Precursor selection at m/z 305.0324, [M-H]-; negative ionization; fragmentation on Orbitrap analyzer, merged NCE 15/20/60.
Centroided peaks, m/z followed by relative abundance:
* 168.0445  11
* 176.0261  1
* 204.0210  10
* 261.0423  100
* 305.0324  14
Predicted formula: C14H11ClN2O4. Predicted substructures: carboxylic acid; amide; benzene ring; pyridine; aryl chloride. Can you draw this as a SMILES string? O=C(O)CNC(=O)c1ncc(-c2cccc(Cl)c2)cc1O. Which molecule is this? Vadadustat.
